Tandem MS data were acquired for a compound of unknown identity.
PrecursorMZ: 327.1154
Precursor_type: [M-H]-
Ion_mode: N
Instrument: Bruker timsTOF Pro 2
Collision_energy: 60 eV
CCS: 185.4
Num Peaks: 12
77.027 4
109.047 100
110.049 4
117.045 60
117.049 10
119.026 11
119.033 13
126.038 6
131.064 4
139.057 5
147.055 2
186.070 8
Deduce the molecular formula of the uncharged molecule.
C18H17FN2O3
Identify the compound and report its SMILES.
O=C(O)c1cc(C(=O)N(Cc2ccccc2F)C2CCC2)ccn1
